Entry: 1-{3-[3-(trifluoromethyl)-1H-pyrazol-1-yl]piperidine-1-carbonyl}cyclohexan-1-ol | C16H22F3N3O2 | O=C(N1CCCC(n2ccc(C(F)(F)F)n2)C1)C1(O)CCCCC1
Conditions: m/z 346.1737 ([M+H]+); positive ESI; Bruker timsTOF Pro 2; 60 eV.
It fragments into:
big peaks, 30-100%: 84.0817 [C5H10N+], 81.0709 [C6H9+], 79.0551
mid-size peaks, 5-30%: 99.0812 [C6H11O+], 109.0659, 77.0394
small peaks, 0-5%: 149.0329 [C5H4F3N2+], 82.0653 [C5H8N+], 164.1446, 175.0485 [C7H6F3N2+]
